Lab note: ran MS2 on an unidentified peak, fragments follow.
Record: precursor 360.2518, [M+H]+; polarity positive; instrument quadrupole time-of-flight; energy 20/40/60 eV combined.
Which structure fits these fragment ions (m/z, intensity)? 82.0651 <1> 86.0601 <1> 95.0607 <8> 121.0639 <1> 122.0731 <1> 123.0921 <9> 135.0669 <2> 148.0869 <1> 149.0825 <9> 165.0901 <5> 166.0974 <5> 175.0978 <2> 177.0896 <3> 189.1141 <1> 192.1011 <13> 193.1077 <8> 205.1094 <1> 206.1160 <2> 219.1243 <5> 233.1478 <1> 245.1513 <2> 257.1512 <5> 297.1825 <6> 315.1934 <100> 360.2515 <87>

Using [M+H]+, the arithmetic 360.2518 - 1.0073 gives 359.2445 Da for M.
The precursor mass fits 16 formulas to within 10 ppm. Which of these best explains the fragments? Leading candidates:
C20H32F3NO +2.6 ppm, 86%
C18H29N7O +3.2 ppm, 96%
C22H33NO3 -4.2 ppm, 84%
The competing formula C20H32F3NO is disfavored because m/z 123.0921, explained by C18H29N7O as C7H11N2+, is not a subformula ion of it.
Formula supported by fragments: C18H29N7O, +3.2 ppm, RDBE 8.
Fragment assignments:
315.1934 C16H23N6O+, loss of dimethylamine or ethylamine (C2H7N)
193.1077 C9H13N4O+, loss of C9H17N3
149.0825 C7H9N4+, loss of C11H21N3O
123.0921 C7H11N2+, loss of C11H19N5O
95.0607 C5H7N2+, loss of C13H23N5O
Proposed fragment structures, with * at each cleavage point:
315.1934 *CC1CC(O)CN1c1cc(NCCCc2ccnn2C)ncn1
123.0921 *CCCc1ccnn1C
95.0607 *Cc1ccnn1C
Note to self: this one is CN(C)CC1CC(O)CN1c1cc(NCCCc2ccnn2C)ncn1, C18H29N7O.
Remember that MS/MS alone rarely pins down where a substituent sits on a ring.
